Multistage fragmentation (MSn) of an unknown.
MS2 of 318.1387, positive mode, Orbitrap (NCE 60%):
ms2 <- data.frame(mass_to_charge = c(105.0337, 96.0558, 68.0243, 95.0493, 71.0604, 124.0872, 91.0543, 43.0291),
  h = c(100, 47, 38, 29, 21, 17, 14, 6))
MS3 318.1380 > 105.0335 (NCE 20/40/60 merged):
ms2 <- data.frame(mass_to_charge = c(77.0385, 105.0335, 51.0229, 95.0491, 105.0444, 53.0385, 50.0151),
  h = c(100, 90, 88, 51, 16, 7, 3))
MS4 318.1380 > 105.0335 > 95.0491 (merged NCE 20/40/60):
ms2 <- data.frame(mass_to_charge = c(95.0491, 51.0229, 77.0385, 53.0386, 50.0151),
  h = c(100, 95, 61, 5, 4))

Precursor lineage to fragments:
C15H20N5OS+ -(C8H15N5S)-> C7H5O+
{"adduct": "[M+H]+", "formula": "C15H19N5OS", "smiles": "CCNc1nc(NCC)nc(SCC(=O)c2ccccc2)n1"}
